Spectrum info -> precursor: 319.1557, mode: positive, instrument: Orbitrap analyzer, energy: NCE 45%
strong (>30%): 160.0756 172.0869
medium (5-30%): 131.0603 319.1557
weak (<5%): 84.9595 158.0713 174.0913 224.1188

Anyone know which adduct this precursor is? [M+H]+. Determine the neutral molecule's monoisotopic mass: 318.1481. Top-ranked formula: C19H18N4O. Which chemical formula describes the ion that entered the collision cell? C19H19N4O+. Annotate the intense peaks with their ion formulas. 172.0869 C10H10N3+; 160.0756 C10H10NO+; 131.0603 C8H7N2+. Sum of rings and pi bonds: 13. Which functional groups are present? benzene ring; pyridine; piperidine. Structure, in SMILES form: O=c1cccc2n1CC1CC2CN(c2cnc3ccccc3n2)C1.
